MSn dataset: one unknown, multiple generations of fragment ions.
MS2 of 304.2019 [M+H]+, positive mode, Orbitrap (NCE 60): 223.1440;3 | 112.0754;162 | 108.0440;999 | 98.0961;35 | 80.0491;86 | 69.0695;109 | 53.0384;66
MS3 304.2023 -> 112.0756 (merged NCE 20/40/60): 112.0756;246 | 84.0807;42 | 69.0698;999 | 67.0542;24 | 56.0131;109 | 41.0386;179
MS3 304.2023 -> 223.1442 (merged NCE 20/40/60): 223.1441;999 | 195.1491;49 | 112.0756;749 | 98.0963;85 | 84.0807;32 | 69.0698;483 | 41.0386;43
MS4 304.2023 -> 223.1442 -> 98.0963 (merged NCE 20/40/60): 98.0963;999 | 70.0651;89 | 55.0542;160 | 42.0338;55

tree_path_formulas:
C17H26N3O2+ -(C11H16N2O)-> C6H10NO+
C17H26N3O2+ -(C5H7N)-> C12H19N2O2+ -(C6H7NO2)-> C6H12N+
Formula: C17H25N3O2
Smiles: c1(C(=O)N2CCC(C(=O)N3CCCCC3)CC2)cccn1C
